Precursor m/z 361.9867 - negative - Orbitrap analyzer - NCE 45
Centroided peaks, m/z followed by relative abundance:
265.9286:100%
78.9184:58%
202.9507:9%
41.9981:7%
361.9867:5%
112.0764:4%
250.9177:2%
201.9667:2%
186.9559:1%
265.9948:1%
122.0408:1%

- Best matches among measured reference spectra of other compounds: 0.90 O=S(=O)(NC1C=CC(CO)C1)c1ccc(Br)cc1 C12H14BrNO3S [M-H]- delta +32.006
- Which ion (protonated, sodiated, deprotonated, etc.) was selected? [M-H]-
- Candidate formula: C13H15BrFNO3S
- Precursor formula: C13H14BrFNO3S-
- Main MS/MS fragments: 112.0764 C6H10NO-; 78.9184 Br-; 41.9981 CNO-
- Characteristic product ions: 78.9184 = bromide, 41.9981 = cyanate
- Unsaturation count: 6
- Identify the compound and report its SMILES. C1(C)(C)CC1C(=O)NS(=O)(=O)c1cc(C)c(F)c(Br)c1
